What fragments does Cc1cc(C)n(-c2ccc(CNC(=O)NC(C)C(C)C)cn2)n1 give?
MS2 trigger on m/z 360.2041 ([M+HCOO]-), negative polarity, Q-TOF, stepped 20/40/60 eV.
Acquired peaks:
- intense (30-100%): 95.062 [C5H7N2-] 172.088 [C10H10N3-] 314.199 [C17H24N5O-]
